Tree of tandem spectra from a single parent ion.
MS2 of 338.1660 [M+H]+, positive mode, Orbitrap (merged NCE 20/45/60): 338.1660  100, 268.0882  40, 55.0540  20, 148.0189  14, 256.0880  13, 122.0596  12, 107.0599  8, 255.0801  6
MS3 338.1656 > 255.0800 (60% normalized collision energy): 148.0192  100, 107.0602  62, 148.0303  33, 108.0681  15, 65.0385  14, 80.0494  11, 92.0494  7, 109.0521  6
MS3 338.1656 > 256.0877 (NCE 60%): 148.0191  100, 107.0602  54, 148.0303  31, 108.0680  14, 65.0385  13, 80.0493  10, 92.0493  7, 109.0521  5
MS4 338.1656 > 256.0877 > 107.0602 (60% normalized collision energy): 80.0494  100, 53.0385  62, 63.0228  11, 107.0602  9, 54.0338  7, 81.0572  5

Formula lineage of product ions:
C20H21FN3O+ -(C6H10)-> C14H11FN3O+ -(C8H4FNO)-> C6H7N2+
Question: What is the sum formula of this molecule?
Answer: C20H20FN3O
Question: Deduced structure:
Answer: CC1CCCCN1c1ccc(NC(=O)c2ccc(C#N)cc2F)cc1
Question: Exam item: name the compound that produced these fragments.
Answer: 4-cyano-2-fluoro-N-[4-(2-methylpiperidin-1-yl)phenyl]benzamide
